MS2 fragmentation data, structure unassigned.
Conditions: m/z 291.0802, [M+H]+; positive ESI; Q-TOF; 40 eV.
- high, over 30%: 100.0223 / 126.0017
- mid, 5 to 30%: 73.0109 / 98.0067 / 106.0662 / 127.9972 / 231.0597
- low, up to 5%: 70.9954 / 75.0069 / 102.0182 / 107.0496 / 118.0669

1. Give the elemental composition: C14H14N2O3S
2. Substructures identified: carboxylic acid, amide, benzene ring, thiazole
3. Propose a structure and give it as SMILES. Cc1ncsc1C(=O)Nc1ccc(CCC(=O)O)cc1
